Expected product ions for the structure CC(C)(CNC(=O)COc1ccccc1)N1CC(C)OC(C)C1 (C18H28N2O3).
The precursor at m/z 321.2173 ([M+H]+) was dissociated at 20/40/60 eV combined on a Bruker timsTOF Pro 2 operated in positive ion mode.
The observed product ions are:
72.081 ... 6
77.039 ... 63
79.054 ... 19
84.081 ... 28
98.097 ... 16
107.050 ... 63
113.084 ... 3
116.108 ... 32
178.124 ... 7
206.118 ... 100
321.218 ... 98
Collision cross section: 182.1
